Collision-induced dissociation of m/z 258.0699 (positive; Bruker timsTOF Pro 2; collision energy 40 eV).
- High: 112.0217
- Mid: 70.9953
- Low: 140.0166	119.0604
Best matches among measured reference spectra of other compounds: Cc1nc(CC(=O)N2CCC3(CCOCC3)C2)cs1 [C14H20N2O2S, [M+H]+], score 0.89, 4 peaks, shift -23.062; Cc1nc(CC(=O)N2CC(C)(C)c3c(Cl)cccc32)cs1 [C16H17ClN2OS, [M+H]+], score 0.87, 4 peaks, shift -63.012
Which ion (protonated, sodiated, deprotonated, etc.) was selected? [M+H]+
Formula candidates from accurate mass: C13H11N3OS (+1.3 ppm), C8H11F4N3S (+6.4 ppm), C5H7F4N7O (-8.5 ppm); 25 CHNOPSFCl formulas within 10 ppm
Best-fit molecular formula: C13H11N3OS
Assign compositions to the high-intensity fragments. 112.0217 C5H6NS+
What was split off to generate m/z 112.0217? C8H6N2O
Degree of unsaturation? 10
Annotated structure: Cc1nc(CC(=O)Nc2ccc(C#N)cc2)cs1
